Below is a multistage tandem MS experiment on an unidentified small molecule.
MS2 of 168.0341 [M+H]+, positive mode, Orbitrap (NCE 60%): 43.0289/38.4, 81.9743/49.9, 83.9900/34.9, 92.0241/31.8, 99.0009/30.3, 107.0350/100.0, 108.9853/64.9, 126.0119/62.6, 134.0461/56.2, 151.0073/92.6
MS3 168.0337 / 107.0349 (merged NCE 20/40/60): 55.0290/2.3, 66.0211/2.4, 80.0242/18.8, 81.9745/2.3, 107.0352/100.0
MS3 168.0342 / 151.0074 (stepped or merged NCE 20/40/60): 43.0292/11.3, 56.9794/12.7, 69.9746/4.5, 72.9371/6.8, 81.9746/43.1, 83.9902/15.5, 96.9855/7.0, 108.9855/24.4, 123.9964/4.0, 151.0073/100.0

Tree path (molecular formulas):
C5H6N5S+, minus CH3NS gives C4H3N4+
C5H6N5S+, minus H3N gives C5H3N4S+
Q: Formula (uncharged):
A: C5H5N5S
Q: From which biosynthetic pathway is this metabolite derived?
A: Alkaloids; Pseudoalkaloids
Q: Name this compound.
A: 6-Thioguanine
Q: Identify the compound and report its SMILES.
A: Nc1nc(S)c2[nH]cnc2n1
